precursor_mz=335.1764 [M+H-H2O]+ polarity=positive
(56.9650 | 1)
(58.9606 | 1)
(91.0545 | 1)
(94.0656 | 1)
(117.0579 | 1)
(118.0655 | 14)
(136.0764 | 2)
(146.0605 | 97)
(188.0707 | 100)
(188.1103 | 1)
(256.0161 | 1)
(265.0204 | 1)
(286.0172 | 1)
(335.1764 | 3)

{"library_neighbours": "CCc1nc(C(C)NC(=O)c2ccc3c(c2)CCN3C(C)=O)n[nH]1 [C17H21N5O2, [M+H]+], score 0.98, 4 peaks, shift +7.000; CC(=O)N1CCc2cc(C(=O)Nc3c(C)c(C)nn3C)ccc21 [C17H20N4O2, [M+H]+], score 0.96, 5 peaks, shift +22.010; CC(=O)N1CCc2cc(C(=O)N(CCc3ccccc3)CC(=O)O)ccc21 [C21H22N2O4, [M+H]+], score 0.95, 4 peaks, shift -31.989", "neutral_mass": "352.1787", "formula": "C21H24N2O3", "fragments": "188.0707 C11H10NO2+; 146.0605 C9H8NO+; 118.0655 C8H8N+", "smiles": "CC(=O)N1CCc2cc(C(=O)NCC(O)c3cc(C)cc(C)c3)ccc21", "instrument": "Orbitrap ID-X", "collision_energy": "NCE 20/30/60 merged"}
